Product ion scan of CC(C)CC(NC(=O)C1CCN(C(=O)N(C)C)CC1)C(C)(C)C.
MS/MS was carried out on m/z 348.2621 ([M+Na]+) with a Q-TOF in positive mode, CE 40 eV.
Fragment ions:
348.268/0.08, 215.155/0.16, 202.124/0.07, 112.077/1.00, 91.055/0.26, 84.081/0.62, 69.070/0.02
Collision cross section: 191.0
